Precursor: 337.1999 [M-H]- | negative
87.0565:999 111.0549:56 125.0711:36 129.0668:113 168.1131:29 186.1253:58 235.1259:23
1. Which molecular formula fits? C15H26N6O3
2. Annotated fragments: 186.1253 C8H16N3O2-, 129.0668 C5H9N2O2-, 87.0565 C3H7N2O-
3. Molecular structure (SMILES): CC(C)n1ccc(NC(=O)N2CCOC(CN(C)CC(N)=O)C2)n1
4. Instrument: Bruker timsTOF Pro 2
5. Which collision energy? 40 eV
6. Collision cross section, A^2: 197.2
